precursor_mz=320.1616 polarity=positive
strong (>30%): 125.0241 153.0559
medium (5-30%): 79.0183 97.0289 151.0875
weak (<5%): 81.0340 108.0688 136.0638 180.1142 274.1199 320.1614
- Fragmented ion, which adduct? [M+H]+
- Formulas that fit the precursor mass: C11H24F3N3O2S (+0.6 ppm), C17H17N7 (-0.7 ppm), C16H21N3O4 (+3.5 ppm), C11H22ClN7O2 (+6.2 ppm), C12H23FN5O2P (-9.5 ppm); 32 CHNOPSFCl formulas within 10 ppm
- Best-fit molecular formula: C16H21N3O4
- What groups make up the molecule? ester, amide, furan, pyrazole
- What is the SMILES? CCOC(=O)c1ccc(CNC(=O)c2cc(C(C)C)n(C)n2)o1
- Substance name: ethyl 5-({[1-methyl-5-(propan-2-yl)-1H-pyrazol-3-yl]formamido}methyl)furan-2-carboxylate
- Instrument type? Bruker timsTOF Pro 2
- Which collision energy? stepped 20/40/60 eV
- Collision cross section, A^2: 176.2
